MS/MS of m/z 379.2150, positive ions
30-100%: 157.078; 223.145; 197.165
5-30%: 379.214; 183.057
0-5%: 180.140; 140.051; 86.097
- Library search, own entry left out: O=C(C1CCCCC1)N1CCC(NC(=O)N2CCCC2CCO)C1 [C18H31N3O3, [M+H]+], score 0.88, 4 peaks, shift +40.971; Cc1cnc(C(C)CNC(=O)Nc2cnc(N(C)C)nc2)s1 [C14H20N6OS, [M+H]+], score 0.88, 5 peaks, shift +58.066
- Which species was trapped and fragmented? [M+H]+
- Determine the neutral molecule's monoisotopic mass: 378.2067
- What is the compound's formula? C19H27FN4O3
- Write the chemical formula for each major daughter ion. 197.165 C11H21N2O+; 183.057 C8H8FN2O2+; 157.078 C7H10FN2O+
- Report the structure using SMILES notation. COc1ccnc(CNC(=O)NC2CCC(C(=O)N3CCCCC3)C2)c1F
- Instrument: Bruker timsTOF Pro 2
- CE: 20 eV
- Collision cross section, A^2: 197.7
